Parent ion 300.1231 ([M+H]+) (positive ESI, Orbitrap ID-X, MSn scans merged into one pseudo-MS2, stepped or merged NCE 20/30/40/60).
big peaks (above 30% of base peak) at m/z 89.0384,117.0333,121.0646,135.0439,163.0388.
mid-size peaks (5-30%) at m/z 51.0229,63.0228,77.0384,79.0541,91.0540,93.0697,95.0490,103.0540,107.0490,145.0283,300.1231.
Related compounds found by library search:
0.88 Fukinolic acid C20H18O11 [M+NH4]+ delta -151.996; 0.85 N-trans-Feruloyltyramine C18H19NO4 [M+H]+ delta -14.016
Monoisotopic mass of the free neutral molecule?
299.1158
Formulas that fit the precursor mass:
C17H17NO4 (+0.2 ppm), C15H19F2NOS (+0.9 ppm), C12H20F3NO2S (-2.9 ppm), C12H18ClN5O2 (+3.1 ppm); 17 CHNOPSFCl formulas within 5 ppm
Which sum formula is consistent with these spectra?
C17H17NO4
Precursor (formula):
C17H18NO4+
Peak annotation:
163.0388 C9H7O3+, 121.0646 C8H9O+, 89.0384 C7H5+
Characteristic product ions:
163.0388 = caffeoyl acylium, 91.0540 = benzyl/tropylium, 77.0384 = phenyl
What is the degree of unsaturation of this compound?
10
To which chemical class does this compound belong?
Phenylpropanoids and polyketides / Cinnamic acids and derivatives
What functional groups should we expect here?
amide; phenol; benzene ring
Give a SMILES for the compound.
O=C(C=Cc1ccc(O)c(O)c1)NCCc1ccc(O)cc1
Name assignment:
n-trans-caffeoyltyramine
